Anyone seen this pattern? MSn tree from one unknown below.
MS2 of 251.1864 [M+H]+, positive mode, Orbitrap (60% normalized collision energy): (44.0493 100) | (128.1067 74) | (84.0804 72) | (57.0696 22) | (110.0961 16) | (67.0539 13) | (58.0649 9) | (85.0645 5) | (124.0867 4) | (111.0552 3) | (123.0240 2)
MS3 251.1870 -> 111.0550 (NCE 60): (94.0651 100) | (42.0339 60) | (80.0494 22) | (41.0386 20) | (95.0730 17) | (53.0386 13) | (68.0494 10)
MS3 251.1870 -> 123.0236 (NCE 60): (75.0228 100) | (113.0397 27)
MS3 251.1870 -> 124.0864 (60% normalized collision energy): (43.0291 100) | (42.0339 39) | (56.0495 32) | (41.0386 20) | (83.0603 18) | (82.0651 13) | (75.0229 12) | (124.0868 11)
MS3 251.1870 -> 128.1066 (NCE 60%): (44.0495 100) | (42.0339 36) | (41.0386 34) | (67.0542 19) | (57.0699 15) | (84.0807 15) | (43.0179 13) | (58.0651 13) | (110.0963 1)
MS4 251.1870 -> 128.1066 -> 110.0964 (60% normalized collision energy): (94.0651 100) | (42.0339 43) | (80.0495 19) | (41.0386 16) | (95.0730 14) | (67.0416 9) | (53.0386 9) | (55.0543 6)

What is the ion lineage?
C13H23N4O+ -(C7H13NO)-> C6H10N3+
C13H23N4O+ -(C6H9N3)-> C7H14NO+ -(H2O)-> C7H12N+
{"formula": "C13H22N4O", "smiles": "n1nc(CN2CCC(O)C(C)C2)n(C)c1C1CC1"}
